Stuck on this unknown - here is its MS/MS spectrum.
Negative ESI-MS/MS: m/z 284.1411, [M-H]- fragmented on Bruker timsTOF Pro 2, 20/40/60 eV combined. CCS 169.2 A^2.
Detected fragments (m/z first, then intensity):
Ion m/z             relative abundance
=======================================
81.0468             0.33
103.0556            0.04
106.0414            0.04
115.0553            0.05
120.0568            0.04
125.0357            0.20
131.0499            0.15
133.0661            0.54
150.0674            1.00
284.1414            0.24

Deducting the [M-H]- adduct from the precursor gives 284.1411 + 1.0073 = 285.1484 Da.
Of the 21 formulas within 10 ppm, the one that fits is C16H19N3O2 (+2.3 ppm, RDBE 9).
So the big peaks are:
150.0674 C7H8N3O-, loss of C9H10O
133.0661 C9H9O-, loss of C7H9N3O
131.0499 C9H7O-, loss of C7H11N3O
115.0553 C9H7-, loss of C7H11N3O2
81.0468 C4H5N2-, loss of C12H13NO2
Identified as 3-benzyl-4-(4-methyl-1H-pyrazole-3-carbonyl)morpholine (C16H19N3O2); SMILES: Cc1c[nH]nc1C(=O)N1CCOCC1Cc1ccccc1
